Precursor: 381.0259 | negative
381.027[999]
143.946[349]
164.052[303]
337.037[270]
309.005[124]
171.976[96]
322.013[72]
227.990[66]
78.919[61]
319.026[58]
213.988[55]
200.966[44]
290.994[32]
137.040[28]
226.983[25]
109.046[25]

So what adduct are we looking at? [M-H]-. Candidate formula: C16H16BrFN2O3. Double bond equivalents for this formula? 9. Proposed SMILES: CCn1cc(Br)cc1C(=O)N(CC(=O)O)Cc1ccc(F)cc1. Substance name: 2-[1-(4-bromo-1-ethyl-1H-pyrrol-2-yl)-N-[(4-fluorophenyl)methyl]formamido]acetic acid. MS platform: Bruker timsTOF Pro 2. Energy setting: 20 eV. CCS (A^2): 181.7.
